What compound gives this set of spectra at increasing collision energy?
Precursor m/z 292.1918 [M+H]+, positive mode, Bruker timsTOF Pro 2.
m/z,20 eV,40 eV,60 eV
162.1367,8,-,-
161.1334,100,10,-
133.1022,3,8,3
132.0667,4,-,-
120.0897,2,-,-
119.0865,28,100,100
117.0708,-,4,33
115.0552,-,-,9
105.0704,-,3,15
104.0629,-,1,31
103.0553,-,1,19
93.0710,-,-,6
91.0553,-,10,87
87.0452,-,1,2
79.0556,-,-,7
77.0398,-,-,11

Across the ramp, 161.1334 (C12H17+) is the base peak at the low end and 119.0865 (C9H11+) at the high end.
1. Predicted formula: C17H25NO3
2. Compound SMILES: CCc1ccc(C(NC(=O)C2COCCO2)C(C)C)cc1
